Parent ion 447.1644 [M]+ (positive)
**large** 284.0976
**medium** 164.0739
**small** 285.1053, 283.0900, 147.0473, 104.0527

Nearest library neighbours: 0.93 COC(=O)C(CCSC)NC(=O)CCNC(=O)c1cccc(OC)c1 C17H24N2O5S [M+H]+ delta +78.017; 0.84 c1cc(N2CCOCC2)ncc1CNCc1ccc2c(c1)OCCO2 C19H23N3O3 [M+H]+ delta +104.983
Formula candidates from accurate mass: C22H29N3O3S2 (-0.2 ppm), C20H30ClNO8 (-2.3 ppm), C13H29N5O10S (+3.2 ppm), C13H27ClF5N5O4 (-5.0 ppm); 97 CHNOPSFCl formulas within 5 ppm
Write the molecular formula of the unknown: C22H29N3O3S2
MS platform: Orbitrap ID-X
Which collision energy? NCE 20%
